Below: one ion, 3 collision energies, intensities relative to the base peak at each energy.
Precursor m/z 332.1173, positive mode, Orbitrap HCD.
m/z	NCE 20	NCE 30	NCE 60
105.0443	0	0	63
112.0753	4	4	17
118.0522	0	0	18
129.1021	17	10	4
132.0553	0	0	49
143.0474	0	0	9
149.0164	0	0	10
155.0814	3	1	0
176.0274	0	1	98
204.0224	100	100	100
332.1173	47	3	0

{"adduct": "[M+H]+", "fragments": "204.0224 C9H6N3OS+; 176.0274 C8H6N3S+; 129.1021 C6H13N2O+; 112.0753 C6H10NO+", "formula": "C15H17N5O2S", "smiles": "c1(-c2ccccn2)nsc(C(=O)N2CCC(C(N)=O)CC2)c1N", "name": "1-[4-AMINO-3-(PYRIDIN-2-YL)-1,2-THIAZOLE-5-CARBONYL]PIPERIDINE-4-CARBOXAMIDE"}
